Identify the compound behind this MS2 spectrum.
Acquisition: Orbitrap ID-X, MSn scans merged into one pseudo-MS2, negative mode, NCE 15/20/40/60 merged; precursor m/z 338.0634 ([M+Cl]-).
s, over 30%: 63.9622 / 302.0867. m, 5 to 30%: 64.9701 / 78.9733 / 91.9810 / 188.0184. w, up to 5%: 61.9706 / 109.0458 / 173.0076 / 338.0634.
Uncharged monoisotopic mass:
303.0941
Parent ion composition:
C13H18ClFNO4S-
Top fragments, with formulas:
302.0867 C13H17FNO4S-; 188.0184 C7H7FNO2S-; 109.0458 C7H6F-; 91.9810 CH2NO2S-; 78.9733 HNO2S-; 64.9701 HO2S-; 63.9622 O2S-
Fragment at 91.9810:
CH2NO2S-
NEUTRAL_LOSSES:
ClH (hydrogen chloride) to 302.0867
Molecular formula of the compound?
C13H18FNO4S
Unsaturation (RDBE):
5
Functional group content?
alcohol; sulfonamide; benzene ring; aryl fluoride
Elucidated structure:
c1(F)cccc(CS(=O)(=O)NCC2(O)CCOCC2)c1
